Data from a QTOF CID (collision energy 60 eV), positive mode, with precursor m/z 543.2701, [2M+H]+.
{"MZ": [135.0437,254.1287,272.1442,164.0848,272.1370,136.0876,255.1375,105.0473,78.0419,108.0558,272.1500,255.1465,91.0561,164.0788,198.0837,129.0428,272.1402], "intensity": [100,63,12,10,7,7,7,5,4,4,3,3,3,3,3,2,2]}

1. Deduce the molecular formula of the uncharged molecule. C15H17N3O2
2. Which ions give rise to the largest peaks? 254.1287 C15H16N3O+, 136.0876 C7H10N3+, 135.0437 C8H7O2+, 108.0558 C5H6N3+, 91.0561 C7H7+
3. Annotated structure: COc1ccc(C(=O)Nc2[nH]nc(C3CC3)c2C)cc1
